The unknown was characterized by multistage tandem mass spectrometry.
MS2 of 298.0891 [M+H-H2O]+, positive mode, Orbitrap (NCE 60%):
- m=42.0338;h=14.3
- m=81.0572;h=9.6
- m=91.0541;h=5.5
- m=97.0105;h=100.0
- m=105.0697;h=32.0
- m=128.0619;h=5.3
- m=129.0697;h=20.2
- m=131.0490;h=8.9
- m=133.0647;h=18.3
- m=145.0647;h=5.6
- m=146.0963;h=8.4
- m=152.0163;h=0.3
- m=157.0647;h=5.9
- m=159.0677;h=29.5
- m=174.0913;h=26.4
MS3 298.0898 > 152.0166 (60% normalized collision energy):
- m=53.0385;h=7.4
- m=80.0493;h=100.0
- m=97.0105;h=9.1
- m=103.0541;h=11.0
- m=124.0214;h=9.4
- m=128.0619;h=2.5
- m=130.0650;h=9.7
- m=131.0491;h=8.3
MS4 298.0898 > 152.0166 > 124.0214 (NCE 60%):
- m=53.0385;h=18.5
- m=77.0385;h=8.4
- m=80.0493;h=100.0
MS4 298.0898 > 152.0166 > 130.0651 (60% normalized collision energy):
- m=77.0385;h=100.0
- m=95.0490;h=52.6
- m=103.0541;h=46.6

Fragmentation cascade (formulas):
C17H16NO2S+ -(C10H10O)-> C7H6NOS+ -(CO)-> C6H6NS+
Formula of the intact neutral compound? C17H17NO3S. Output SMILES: CC(O)(CNC(=O)Cc1ccsc1)c1cc2ccccc2o1.
